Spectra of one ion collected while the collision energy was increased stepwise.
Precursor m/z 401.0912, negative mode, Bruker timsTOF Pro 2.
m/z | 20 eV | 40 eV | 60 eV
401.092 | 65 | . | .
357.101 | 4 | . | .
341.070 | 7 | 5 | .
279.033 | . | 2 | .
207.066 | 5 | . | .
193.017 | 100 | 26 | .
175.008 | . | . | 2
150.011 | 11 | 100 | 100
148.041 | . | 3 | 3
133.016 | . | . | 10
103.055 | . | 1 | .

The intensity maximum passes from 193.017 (C9H6ClN2O-) at low energy to 150.011 (C8H5ClN-) at high energy.
Ionization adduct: [M-H]-. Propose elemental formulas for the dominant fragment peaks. 193.017 C9H6ClN2O-; 150.011 C8H5ClN-. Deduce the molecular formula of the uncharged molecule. C20H19ClN2O5. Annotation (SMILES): COc1ccc(C(CC(=O)O)NC(=O)c2[nH]c3ccccc3c2Cl)cc1OC. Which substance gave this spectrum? 3-[(3-chloro-1H-indol-2-yl)formamido]-3-(3,4-dimethoxyphenyl)propanoic acid.
